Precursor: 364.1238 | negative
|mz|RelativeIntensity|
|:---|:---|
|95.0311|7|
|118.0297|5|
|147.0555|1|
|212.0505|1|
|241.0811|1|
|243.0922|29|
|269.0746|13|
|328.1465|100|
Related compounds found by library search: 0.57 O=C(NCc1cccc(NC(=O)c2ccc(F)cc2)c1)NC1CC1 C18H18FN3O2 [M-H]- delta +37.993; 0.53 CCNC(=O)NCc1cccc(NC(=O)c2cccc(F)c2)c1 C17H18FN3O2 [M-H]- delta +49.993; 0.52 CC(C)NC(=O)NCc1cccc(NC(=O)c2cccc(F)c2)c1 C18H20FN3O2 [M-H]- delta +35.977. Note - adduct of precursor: [M+Cl]-. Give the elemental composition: C18H20FN3O2. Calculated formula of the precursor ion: C18H20ClFN3O2-. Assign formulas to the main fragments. 328.1465 C18H19FN3O2-, 118.0297 C7H4NO-, 95.0311 C6H4F-. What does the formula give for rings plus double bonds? 10. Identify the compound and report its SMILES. CC(C)NC(=O)NCc1cccc(NC(=O)c2ccc(F)cc2)c1. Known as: 4-fluoro-N-[3-({[(propan-2-yl)carbamoyl]amino}methyl)phenyl]benzamide. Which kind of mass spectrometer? Bruker timsTOF Pro 2. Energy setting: 20/40/60 eV combined. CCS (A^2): 185.8.
